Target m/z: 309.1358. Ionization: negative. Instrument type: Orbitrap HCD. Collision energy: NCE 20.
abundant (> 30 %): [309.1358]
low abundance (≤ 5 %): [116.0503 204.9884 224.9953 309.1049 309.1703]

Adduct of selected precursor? [M-H]-. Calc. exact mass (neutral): 310.1430. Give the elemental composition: C17H18N4O2. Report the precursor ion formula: C17H17N4O2-. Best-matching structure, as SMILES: C1(Cn2cc(NC(=O)c3ccc4[nH]ccc4c3)cn2)CCCO1.
